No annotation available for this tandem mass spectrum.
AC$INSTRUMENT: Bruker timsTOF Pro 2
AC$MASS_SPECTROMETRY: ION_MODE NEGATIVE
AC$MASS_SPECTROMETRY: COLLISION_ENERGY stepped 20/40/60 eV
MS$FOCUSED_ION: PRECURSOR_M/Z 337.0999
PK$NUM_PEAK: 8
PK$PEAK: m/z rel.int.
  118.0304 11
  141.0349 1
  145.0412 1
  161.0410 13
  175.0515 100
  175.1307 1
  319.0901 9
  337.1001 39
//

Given [M-H]-, one obtains M = 337.0999 + 1.0073 = 338.1072 Da.
82 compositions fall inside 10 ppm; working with C19H15FN2O3 (+1.5 ppm; RDBE 13).
Product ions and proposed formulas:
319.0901 C19H12FN2O2-, loss of water (H2O)
175.0515 C9H7N2O2-, loss of C10H7FO
161.0410 C10H6FO-, loss of C9H8N2O2
118.0304 C7H4NO-, loss of C12H10FNO2
Annotated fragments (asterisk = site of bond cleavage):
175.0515 *C(=O)Nc1ccccc1C(=O)NC
161.0410 *c1ccc(-c2ccc(F)cc2)o1
Annotation: CNC(=O)c1ccccc1NC(=O)c1ccc(-c2ccc(F)cc2)o1, C19H15FN2O3
